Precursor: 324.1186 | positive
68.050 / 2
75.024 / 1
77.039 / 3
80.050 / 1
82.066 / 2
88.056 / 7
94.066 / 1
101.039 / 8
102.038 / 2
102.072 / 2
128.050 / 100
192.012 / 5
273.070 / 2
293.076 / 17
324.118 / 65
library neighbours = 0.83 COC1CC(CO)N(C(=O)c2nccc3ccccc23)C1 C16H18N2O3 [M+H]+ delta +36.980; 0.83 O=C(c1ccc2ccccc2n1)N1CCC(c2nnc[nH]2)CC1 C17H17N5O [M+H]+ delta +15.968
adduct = [M+H]+
candidate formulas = C8H18FN9S2 (+0.8 ppm), C15H18FN3O2S (+2.9 ppm), C13H22ClNO6 (-6.9 ppm), C9H18ClF4N5O (-7.0 ppm); 57 CHNOPSFCl formulas within 10 ppm
formula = C15H18FN3O2S
precursor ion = C15H19FN3O2S+
fragments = 293.076 C14H14FN2O2S+, 128.050 C9H6N+, 88.056 C4H7FN+
diagnostic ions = 77.039 = phenyl
smiles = CNCC1CC(F)CN1S(=O)(=O)c1cccc2ncccc12
name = {[(2S,4S)-4-fluoro-1-(quinoline-5-sulfonyl)pyrrolidin-2-yl]methyl}(methyl)amine
instrument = Bruker timsTOF Pro 2
collision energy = stepped 20/40/60 eV
ccs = 171.1
